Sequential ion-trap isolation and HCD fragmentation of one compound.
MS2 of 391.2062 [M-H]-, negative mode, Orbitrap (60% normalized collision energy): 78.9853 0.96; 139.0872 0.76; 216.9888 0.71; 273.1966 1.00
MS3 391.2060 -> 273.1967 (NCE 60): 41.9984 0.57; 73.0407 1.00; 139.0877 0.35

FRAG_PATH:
C21H31N2O3S- -(C4H6O2S)-> C17H25N2O-
{"formula": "C21H32N2O3S", "name": "N-[1-(4-tert-butylphenyl)cyclopentyl]-2-(1,1-dioxo-1lambda6-thiomorpholin-4-yl)acetamide", "smiles": "CC(C)(C)c1ccc(C2(NC(=O)CN3CCS(=O)(=O)CC3)CCCC2)cc1"}
